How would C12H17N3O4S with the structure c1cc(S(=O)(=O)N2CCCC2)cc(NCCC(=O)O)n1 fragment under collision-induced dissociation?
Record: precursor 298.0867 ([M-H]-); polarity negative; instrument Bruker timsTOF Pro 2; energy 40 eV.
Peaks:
92.0383 <0.77> <C5H4N2->, 108.0330 <0.03>, 109.0409 <0.20>,
134.0272 <0.14> <C4H8NO2S->, 155.9997 <0.74> <C5H4N2O2S->, 226.0660 <1.00> <C9H12N3O2S->
CCS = 164.2
